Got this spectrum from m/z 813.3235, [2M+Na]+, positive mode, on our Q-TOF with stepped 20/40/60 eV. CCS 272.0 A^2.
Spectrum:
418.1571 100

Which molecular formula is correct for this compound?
C22H25N3O2S
